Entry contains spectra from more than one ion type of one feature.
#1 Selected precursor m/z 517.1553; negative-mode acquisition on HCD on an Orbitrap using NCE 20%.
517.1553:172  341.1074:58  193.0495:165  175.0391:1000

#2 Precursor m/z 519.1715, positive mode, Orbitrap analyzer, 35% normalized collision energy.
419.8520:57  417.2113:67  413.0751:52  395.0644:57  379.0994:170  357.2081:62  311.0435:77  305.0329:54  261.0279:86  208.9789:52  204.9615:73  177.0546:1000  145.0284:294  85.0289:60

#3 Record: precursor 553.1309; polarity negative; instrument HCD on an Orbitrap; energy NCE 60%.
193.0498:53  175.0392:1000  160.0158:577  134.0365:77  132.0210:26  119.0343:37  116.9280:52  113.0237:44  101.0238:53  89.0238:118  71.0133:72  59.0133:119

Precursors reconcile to 518.1626 from 517.1553 as [M-H]-, 518.1642 from 519.1715 as [M+H]+, 518.1615 from 553.1309 as [M+Cl]-.
- Formula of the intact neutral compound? C22H30O14
- MS2 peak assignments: from the [M+Cl]- precursor, 175.0392 C10H7O3-; 160.0158 C9H4O3-; 134.0365 C8H6O2-; 89.0238 C3H5O3-; 59.0133 C2H3O2-
- Structure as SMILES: O(C)c1cc(C=CC(=O)OC2C(O)C(CO)OC2(CO)OC2OC(CO)C(O)C(O)C2O)ccc1O
- Compound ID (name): Sibiricose A5
- What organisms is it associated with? Polygala tenuifolia, Polygala sibirica and others
